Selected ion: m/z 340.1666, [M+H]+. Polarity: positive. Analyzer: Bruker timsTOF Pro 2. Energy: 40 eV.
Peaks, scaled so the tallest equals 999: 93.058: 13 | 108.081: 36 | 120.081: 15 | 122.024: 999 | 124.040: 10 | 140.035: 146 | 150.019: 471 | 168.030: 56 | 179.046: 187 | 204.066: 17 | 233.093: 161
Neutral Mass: 339.1583
Precursor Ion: C19H22N3O3+
Fragments: 179.046 C8H7N2O3+; 150.019 C7H4NO3+; 122.024 C6H4NO2+
Formula: C19H21N3O3
Rdbe: 11
Groups: carboxylic acid, amide, aniline nitrogen, benzene ring, pyridine, piperidine
Smiles: CN(c1ccccc1)C1CCN(C(=O)c2ccnc(C(=O)O)c2)CC1
